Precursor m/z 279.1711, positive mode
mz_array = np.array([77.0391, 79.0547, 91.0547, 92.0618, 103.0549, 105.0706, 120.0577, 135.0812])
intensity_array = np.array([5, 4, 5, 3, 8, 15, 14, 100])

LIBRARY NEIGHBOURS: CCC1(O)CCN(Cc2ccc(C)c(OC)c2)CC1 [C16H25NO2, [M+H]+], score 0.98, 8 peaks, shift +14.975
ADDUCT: [M+H]+
CANDIDATE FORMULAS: C15H22N2O3 (+2.8 ppm), C13H27O4P (-3.1 ppm), C14H27ClO3 (-3.8 ppm), C12H26N2O3S (-9.3 ppm); 13 CHNOPSFCl formulas within 10 ppm
FORMULA: C15H22N2O3
PRECURSOR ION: C15H23N2O3+
GROUPS: amide; methoxy; tertiary amine; benzene ring; morpholine
SMILES: c1(CN2CCOC(C)C2C(N)=O)ccc(C)c(OC)c1
INSTRUMENT: Bruker timsTOF Pro 2
COLLISION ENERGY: 40 eV
CCS: 165.8
